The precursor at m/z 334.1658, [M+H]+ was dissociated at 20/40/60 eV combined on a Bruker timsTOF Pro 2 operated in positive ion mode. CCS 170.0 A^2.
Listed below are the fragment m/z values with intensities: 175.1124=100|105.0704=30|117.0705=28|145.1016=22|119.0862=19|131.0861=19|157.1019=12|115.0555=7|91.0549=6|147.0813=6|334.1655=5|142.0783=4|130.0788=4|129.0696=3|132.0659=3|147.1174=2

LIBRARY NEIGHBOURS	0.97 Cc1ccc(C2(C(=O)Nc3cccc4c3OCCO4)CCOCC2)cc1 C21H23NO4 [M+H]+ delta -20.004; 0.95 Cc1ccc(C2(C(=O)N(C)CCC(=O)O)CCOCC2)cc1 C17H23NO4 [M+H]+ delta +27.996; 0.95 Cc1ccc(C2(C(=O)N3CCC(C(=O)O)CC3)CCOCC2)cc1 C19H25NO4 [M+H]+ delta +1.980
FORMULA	C18H23NO5
GROUPS	carboxylic acid, amide, benzene ring, morpholine
SMILES	Cc1ccc(C2(C(=O)N3CCOC(C(=O)O)C3)CCOCC2)cc1
